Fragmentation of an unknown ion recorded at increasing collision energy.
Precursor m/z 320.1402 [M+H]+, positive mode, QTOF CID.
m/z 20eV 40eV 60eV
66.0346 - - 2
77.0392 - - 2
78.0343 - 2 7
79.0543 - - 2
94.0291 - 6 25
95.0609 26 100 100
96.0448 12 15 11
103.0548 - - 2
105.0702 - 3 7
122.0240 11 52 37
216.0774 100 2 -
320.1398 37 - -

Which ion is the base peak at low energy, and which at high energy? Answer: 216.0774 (C11H10N3O2+) and 95.0609 (C5H7N2+), respectively.
FRAGMENTS	216.0774 C11H10N3O2+, 122.0240 C6H4NO2+, 96.0448 C5H6NO+, 95.0609 C5H7N2+, 94.0291 C5H4NO+
FORMULA	C19H17N3O2
SMILES	CC(Oc1ccc(C(=O)Nc2ccncc2)cn1)c1ccccc1
